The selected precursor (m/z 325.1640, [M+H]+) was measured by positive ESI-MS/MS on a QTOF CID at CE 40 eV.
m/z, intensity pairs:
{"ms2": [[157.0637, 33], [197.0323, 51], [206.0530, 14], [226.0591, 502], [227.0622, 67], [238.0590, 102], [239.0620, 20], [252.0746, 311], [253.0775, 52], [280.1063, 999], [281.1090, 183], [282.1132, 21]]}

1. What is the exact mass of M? 324.1562
2. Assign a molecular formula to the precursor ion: C16H20F3N4+
3. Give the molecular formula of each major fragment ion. 280.1063 C14H13F3N3+; 252.0746 C12H9F3N3+; 238.0590 C11H7F3N3+; 226.0591 C10H7F3N3+; 197.0323 C9H4F3N2+; 157.0637 C9H7N3+
4. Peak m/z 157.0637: C9H7N3+
5. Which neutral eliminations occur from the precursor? C2H7N (dimethylamine or ethylamine) to 280.1063
6. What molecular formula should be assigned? C16H19F3N4
7. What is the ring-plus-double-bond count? 8
8. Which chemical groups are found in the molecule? tertiary amine, aniline nitrogen, benzene ring, piperidine, pyrimidine, trifluoromethyl
9. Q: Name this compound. N,N-dimethyl-1-[8-(trifluoromethyl)quinazolin-4-yl]piperidin-3-amine
10. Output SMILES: CN(C)C1CCCN(c2ncnc3c(C(F)(F)F)cccc23)C1
